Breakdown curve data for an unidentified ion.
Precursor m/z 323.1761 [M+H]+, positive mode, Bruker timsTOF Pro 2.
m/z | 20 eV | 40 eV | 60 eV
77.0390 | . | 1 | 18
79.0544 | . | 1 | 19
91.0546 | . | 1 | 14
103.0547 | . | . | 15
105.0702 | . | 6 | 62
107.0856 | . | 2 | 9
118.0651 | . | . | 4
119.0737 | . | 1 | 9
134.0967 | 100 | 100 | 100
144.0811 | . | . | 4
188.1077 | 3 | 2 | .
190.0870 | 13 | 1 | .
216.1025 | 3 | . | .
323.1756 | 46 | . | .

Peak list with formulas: 190.0870 C11H12NO2+; 134.0967 C9H12N+; 105.0702 C8H9+; 103.0547 C8H7+; 91.0546 C7H7+; 79.0544 C6H7+; 77.0390 C6H5+
Formula: C20H22N2O2
Please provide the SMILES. Cc1ccccc1NC(=O)C1CC(=O)N(c2cccc(C)c2C)C1
